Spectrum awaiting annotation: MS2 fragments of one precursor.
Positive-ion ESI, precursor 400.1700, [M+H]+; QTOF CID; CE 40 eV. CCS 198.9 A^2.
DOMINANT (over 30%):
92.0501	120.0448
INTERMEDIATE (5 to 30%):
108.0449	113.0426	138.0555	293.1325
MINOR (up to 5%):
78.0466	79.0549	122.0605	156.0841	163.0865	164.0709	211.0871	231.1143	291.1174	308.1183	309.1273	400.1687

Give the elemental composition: C21H25N3O3S. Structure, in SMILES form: C1CC2(CCS1(=O)=Nc1ccccc1)CN(C(=O)c1ccc(C)nc1)CCO2.
